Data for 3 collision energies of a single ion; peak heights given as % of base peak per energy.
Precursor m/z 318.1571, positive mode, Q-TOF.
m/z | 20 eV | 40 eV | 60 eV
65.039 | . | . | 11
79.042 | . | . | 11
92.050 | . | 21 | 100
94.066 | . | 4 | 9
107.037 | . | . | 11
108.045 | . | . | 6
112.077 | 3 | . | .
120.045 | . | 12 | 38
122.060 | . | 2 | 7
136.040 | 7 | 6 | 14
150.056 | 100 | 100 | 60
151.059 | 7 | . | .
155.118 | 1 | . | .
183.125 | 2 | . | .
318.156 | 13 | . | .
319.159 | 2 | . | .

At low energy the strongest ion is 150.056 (C8H8NO2+), but at high energy 92.050 (C6H6N+) outgrows it.
adduct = [M+H]+
fragments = 150.056 C8H8NO2+, 136.040 C7H6NO2+, 120.045 C7H6NO+, 107.037 C4H3N4+, 92.050 C6H6N+, 79.042 C5H5N+, 65.039 C5H5+
formula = C15H19N5O3
smiles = c1(C2CN(C(=O)c3ccc(C)nc3OC)CC2OC)c[nH]nn1
